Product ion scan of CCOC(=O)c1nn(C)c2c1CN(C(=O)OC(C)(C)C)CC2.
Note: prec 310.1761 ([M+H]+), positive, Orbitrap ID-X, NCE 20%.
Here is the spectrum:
208.0719 8 C9H10N3O3+
226.0823 100 C9H12N3O4+
254.1139 37 C11H16N3O4+
